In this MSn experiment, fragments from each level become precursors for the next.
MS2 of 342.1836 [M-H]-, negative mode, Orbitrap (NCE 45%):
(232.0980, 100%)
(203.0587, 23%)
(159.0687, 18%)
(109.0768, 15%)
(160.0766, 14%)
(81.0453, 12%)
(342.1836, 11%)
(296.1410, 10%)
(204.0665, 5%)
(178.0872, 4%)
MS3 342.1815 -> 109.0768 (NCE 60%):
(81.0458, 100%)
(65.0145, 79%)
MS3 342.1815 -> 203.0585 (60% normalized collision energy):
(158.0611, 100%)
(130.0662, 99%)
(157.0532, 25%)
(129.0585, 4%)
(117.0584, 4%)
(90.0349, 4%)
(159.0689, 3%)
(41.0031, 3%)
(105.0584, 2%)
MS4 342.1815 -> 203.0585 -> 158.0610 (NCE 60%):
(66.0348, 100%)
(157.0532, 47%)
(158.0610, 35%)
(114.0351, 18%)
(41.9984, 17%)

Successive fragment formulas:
C19H24N3O3- -(C13H15NO3)-> C6H9N2-
C19H24N3O3- -(C8H15N2)-> C11H9NO3- -(CHO2)-> C10H8NO-
Candidate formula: C19H25N3O3. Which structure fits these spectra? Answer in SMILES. CCOC(=O)C1=C(C)NC2=C(C(=O)CCC2)C1c1cnn(CC)c1C.
